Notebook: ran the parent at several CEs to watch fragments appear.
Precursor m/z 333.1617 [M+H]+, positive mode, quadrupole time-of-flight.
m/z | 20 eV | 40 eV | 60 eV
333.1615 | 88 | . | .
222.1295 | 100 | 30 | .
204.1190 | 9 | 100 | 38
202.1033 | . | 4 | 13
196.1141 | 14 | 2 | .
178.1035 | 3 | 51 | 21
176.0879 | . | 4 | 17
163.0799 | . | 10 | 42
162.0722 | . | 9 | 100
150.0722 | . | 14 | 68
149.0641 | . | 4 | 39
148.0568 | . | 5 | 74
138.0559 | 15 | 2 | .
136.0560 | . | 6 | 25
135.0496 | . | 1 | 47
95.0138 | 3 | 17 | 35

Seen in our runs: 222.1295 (C13H17FNO+) tops the low-energy scan, 162.0722 (C10H9FN+) tops the high-energy scan.
{"fragments": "222.1295 C13H17FNO+, 204.1190 C13H15FN+, 202.1033 C13H13FN+, 196.1141 C11H15FNO+, 178.1035 C11H13FN+, 176.0879 C11H11FN+, 163.0799 C10H10FN+, 162.0722 C10H9FN+", "formula": "C18H21FN2O3", "smiles": "CC(NC(=O)c1ccco1)c1cc(F)ccc1N1CCC(O)CC1"}
